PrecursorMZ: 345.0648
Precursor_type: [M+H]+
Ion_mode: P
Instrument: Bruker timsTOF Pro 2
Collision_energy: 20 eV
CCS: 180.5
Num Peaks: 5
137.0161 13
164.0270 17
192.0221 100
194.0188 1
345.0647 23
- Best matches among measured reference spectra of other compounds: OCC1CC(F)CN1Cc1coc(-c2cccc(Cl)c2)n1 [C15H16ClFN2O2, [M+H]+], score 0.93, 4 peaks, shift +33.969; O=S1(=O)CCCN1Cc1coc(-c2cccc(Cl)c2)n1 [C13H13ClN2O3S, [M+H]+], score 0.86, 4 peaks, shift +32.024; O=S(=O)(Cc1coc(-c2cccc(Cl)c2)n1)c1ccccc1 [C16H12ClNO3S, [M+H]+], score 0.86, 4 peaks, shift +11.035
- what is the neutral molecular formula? C17H13ClN2O4
- Double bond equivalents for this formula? 12
- What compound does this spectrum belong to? methyl 1-{[2-(3-chlorophenyl)-1,3-oxazol-4-yl]methyl}-6-oxo-1,6-dihydropyridine-3-carboxylate
- Predicted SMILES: c1oc(-c2cccc(Cl)c2)nc1Cn1cc(C(=O)OC)ccc1=O
